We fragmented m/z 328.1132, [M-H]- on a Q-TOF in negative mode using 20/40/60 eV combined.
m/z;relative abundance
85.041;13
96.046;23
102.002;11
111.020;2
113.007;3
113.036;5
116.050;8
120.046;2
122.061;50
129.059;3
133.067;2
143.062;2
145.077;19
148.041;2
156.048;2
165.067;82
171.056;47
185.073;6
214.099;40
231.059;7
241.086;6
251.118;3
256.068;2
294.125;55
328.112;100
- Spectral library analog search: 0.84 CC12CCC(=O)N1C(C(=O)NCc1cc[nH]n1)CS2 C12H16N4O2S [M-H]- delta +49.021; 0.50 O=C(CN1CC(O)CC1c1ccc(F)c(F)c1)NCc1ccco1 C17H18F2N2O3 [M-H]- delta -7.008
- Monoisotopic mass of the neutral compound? 329.1198
- what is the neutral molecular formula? C17H19N3O2S
- Losses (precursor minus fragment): H2S (hydrogen sulfide) to 294.125
- Annotated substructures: amide, lactam, thioether, benzene ring, indole
- Assigned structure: CC12CCC(=O)N1C(C(=O)NCc1cc3ccccc3[nH]1)CS2
